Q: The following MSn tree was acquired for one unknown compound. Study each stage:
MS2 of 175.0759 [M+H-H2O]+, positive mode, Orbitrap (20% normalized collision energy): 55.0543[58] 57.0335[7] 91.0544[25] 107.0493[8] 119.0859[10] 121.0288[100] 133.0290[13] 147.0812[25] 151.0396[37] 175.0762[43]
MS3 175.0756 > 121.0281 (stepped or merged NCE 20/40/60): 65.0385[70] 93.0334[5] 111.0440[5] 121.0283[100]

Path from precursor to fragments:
C11H11O2+ -(C4H6)-> C7H5O2+
formula: C11H12O3
smiles: O=C(O)c1ccccc1OC1CCC1
name: 2-cyclobutoxybenzoic acid
